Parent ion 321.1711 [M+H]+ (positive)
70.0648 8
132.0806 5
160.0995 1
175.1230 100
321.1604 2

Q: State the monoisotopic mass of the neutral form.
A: 320.1637
Q: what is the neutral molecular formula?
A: C19H20N4O
Q: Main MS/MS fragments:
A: 175.1230 C11H15N2+; 132.0806 C9H10N+; 70.0648 C4H8N+
Q: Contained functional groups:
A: tertiary amine; aniline nitrogen; benzene ring; piperazine
Q: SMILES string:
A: c1ccc(-c2nnc(CN3CCN(c4ccccc4)CC3)o2)cc1
Q: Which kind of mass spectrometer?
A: Orbitrap ID-X
Q: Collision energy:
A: 30% (normalized)
